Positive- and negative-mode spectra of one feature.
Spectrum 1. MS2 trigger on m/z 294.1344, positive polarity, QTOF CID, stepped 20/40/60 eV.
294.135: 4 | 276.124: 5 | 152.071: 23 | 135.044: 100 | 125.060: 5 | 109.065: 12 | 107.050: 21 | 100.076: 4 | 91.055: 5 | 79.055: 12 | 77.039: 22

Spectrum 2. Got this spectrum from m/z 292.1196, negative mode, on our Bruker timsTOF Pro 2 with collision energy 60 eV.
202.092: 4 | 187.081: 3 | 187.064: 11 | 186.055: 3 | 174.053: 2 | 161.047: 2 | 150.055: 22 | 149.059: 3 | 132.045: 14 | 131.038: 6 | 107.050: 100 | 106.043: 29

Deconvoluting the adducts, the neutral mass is 293.1271 from 294.1344 as [M+H]+, 293.1269 from 292.1196 as [M-H]-.
Give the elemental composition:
C15H19NO5
Q: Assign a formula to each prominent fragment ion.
from the [M+H]+ precursor, 152.071 C8H10NO2+; 135.044 C8H7O2+; 109.065 C7H9O+; 107.050 C7H7O+; 77.039 C6H5+
Tentative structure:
Cc1ccc(C(=O)NC2(CC(=O)O)CCOCC2)cc1O
